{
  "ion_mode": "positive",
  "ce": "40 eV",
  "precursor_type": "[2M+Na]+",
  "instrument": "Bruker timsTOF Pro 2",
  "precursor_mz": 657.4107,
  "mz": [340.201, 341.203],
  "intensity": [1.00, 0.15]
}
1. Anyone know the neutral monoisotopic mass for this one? 317.2103
2. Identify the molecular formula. C18H27N3O2
